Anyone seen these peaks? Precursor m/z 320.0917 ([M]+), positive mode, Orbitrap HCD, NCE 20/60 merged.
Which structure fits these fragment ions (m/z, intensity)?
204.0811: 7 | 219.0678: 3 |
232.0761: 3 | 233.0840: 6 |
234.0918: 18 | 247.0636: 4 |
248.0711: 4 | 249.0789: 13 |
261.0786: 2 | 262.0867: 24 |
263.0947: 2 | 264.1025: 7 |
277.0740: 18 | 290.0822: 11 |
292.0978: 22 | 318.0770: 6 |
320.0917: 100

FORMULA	C19H14NO4+
NAME	Coptisine
SMILES	c12ccc3cc4[n+](cc3c1OCO2)CCc1cc2c(cc1-4)OCO2
